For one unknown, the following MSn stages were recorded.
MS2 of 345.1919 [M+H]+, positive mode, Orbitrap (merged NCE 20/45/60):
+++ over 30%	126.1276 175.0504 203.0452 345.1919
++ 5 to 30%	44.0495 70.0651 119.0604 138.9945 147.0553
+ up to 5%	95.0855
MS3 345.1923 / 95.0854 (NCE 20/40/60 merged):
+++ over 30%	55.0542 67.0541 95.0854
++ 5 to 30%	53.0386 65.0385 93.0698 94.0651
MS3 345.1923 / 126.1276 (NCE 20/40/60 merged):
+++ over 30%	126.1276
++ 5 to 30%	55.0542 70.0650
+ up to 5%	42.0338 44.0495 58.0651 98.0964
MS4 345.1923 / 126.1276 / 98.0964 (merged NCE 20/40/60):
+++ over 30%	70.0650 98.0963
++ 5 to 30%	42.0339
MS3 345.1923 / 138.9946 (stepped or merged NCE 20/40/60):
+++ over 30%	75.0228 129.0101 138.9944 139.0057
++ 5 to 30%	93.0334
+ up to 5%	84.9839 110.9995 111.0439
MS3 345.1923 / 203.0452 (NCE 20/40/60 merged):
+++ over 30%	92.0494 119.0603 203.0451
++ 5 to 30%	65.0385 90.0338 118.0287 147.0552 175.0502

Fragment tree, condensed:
C18H25N4O3+, minus C11H14N4O3 gives C7H11+
C18H25N4O3+, minus C10H9N3O3 gives C8H16N+, minus C2H4 gives C6H12N+
C18H25N4O3+, minus C8H18N2 gives C10H7N2O3+
Question: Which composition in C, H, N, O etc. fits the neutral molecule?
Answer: C18H24N4O3
Question: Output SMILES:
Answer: CN1CCC(CCNC(=O)c2ccc3c(c2)NC(=O)CNC3=O)CC1
